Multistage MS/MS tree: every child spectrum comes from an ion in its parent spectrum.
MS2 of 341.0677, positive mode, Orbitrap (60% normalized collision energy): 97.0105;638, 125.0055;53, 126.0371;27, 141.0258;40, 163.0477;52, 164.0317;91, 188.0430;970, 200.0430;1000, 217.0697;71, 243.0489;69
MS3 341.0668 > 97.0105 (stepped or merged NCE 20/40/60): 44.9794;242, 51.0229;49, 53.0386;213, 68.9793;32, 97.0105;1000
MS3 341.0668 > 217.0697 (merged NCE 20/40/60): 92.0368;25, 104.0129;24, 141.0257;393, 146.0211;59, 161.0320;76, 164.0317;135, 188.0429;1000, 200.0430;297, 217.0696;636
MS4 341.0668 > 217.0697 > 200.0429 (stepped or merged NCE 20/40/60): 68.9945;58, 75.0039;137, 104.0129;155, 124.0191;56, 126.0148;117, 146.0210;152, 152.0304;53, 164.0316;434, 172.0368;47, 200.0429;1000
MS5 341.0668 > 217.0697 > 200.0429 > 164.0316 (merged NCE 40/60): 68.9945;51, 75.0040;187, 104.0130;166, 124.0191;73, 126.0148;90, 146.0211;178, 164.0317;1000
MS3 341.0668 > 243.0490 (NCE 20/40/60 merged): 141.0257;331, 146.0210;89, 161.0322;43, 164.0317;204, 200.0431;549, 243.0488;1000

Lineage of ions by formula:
C14H12F3N4OS+ -(C9H7F3N4O)-> C5H5S+
C14H12F3N4OS+ -(C6H4OS)-> C8H8F3N4+ -(H3N)-> C8H5F3N3+
C14H12F3N4OS+ -(C5H6S)-> C9H6F3N4O+
ADDUCT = [M+H]+
FORMULA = C14H11F3N4OS
SMILES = O=C(Cc1ccsc1)NCc1nnc2cc(C(F)(F)F)ccn12
